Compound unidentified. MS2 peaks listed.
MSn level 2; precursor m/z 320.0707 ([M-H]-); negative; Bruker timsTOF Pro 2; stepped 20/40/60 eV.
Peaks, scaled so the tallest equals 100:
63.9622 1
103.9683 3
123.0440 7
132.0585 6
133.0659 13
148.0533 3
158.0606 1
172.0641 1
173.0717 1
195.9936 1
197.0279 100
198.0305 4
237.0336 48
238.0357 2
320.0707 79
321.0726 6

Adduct [M-H]- -> M = 320.0707 + 1.0073 = 321.0780 Da
Neutral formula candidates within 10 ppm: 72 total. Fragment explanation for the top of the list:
C12H17F2N3OS2 -0.4 ppm, 95%
C14H15N3O4S -1.1 ppm, 97%
C9H16ClN7O2S +1.6 ppm, 97%
C7H21ClN5O3PS -3.6 ppm, 97%
Candidate C14H15N3O4S preferred (-1.1 ppm, RDBE 9); candidates such as C9H16ClN7O2S achieve the same coverage only with more heteroatom kinds.
Subformula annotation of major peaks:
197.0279 C9H9O3S-, loss of C5H5N3O
133.0659 C9H9O-, loss of C5H5N3O3S
Assigned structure CC1Cc2cc(S(=O)(=O)Nc3nnc(C4CC4)o3)ccc2O1; molecular formula C14H15N3O4S.
